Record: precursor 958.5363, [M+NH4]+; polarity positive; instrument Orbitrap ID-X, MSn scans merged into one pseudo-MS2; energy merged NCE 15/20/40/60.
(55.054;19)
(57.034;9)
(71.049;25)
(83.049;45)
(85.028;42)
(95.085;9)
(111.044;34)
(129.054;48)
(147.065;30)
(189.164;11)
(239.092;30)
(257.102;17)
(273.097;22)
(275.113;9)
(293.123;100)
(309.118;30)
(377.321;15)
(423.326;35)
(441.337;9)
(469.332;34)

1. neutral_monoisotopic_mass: 940.5032
2. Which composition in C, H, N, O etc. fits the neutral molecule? C48H76O18
3. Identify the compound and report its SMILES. CC1CCC2(C(=O)O)CCC3(C(=O)O)C(=CCC4C5(C)CCC(OC6OC(CO)C(O)C(OC7OC(C)C(OC8OC(C)C(O)C(O)C8O)C(O)C7O)C6O)C(C)(C)C5CCC43C)C2C1C
